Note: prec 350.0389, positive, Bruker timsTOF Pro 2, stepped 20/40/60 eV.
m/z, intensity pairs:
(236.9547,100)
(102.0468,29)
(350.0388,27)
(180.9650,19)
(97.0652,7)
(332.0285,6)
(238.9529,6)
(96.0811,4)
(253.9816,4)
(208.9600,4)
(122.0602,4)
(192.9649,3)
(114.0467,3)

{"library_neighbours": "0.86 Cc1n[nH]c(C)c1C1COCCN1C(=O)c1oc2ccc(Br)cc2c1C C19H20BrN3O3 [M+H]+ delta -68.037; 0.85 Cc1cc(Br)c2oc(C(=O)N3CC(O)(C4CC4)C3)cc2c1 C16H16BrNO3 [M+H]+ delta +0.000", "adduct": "[M+H]+", "formula": "C16H16BrNO3", "smiles": "C=CC1OCCC1NC(=O)c1oc2ccc(Br)cc2c1C", "name": "rac-5-bromo-N-[(2R,3S)-2-ethenyloxolan-3-yl]-3-methyl-1-benzofuran-2-carboxamide"}
